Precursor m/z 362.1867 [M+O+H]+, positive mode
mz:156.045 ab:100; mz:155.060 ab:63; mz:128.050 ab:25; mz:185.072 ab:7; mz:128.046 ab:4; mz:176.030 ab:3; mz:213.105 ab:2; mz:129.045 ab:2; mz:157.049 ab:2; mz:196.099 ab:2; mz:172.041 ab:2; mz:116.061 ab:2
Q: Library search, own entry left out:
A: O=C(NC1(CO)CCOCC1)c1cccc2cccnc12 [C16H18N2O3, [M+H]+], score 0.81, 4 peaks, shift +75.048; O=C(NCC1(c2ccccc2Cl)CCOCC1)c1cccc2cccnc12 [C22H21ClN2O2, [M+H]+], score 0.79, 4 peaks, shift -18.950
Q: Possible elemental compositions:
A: C16H28ClF4N (-0.4 ppm), C22H23N3O (+1.1 ppm), C9H28ClN9OS (+5.5 ppm), C14H30ClF2N3S (+8.1 ppm); 37 CHNOPSFCl formulas within 10 ppm
Q: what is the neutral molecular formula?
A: C22H23N3O
Q: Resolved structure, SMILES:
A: c1ccc(C(=O)NCCCN2CCc3ccccc3C2)c2ncccc12
Q: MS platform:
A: Bruker timsTOF Pro 2
Q: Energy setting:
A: 60 eV
Q: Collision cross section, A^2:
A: 189.8
